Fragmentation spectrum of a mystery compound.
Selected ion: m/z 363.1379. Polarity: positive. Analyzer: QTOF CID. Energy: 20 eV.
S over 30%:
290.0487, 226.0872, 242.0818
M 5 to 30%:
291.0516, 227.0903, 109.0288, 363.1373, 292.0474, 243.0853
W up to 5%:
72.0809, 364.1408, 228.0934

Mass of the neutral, [M+H]+ basis: 363.1379 - 1.0073 = 362.1306 Da
Of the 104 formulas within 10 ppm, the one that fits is C18H22N2O4S (+1.6 ppm, RDBE 9).
Working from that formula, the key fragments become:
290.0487 C14H12NO4S+, loss of diethylamine (C4H11N)
226.0872 C14H12NO2+, loss of C4H11NO2S
109.0288 C6H5O2+, loss of C12H18N2O2S
72.0809 C4H10N+, loss of C14H13NO4S
Fragment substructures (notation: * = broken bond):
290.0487 *S(=O)(=O)c1ccc2c(c1)CCN2C(=O)c1occc1C
226.0872 *c1ccc2c(c1)CCN2C(=O)c1occc1C
109.0288 *C(=O)c1occc1C
72.0809 *N(CC)CC
So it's CCN(CC)S(=O)(=O)c1ccc2c(c1)CCN2C(=O)c1occc1C, which fits C18H22N2O4S.
